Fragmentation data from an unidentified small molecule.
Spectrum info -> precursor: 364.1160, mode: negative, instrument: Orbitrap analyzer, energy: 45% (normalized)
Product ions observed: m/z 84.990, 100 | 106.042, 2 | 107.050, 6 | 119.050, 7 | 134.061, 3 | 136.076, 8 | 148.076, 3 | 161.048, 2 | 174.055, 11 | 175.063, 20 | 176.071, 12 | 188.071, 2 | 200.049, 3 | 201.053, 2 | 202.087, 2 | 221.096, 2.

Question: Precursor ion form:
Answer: [M-H]-
Question: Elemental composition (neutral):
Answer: C19H18F3NO3
Question: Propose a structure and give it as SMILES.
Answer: CN(Cc1cccc(O)c1)C(=O)C1CC1c1ccccc1OC(F)(F)F
